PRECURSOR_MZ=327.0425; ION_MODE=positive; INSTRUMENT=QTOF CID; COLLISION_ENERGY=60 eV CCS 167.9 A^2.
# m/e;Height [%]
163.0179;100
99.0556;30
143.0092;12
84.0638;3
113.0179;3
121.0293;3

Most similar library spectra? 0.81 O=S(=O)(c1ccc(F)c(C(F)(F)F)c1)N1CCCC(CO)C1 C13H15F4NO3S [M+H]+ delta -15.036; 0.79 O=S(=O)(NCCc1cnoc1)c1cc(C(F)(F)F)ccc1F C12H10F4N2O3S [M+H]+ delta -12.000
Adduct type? [M+H-CH3OH]+
Neutral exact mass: 358.0610
Empirical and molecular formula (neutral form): C12H14F4N2O4S
Functional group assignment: amide; methoxy; sulfonamide; benzene ring; trifluoromethyl; aryl fluoride
In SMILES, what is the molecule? COCCN(CC(N)=O)S(=O)(=O)c1ccc(F)c(C(F)(F)F)c1
